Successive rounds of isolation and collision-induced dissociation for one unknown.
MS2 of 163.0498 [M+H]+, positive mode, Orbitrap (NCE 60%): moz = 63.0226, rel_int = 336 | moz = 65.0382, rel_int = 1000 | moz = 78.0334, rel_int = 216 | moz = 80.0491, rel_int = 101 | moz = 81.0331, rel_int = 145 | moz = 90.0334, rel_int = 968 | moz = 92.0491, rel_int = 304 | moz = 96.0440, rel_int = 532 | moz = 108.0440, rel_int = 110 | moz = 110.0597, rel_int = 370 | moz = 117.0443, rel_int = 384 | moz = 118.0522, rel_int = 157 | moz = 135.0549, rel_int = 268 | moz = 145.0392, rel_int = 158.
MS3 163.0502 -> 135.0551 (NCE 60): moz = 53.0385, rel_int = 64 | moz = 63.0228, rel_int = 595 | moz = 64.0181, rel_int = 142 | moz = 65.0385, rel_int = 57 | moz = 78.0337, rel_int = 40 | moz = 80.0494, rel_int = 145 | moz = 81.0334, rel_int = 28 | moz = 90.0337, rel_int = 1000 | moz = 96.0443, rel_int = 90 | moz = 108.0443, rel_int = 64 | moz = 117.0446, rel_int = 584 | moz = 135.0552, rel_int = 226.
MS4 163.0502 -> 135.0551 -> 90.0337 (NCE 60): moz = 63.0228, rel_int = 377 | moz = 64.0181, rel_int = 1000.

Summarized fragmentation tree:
C8H7N2O2+ -(CO)-> C7H7N2O+ -(CH3NO)-> C6H4N+
Molecular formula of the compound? C8H6N2O2
Best-matching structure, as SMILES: O=C(O)c1cnn2ccccc12
